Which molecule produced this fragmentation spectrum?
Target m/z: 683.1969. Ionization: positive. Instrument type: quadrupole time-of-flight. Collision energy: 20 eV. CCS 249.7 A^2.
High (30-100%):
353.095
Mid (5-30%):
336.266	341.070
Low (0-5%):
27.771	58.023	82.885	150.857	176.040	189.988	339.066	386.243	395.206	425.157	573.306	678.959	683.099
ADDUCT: [2M+Na]+
FORMULA: C14H19FN2O4S
SMILES: Cc1ccc(F)cc1S(=O)(=O)NCC1(C(N)=O)CCOCC1
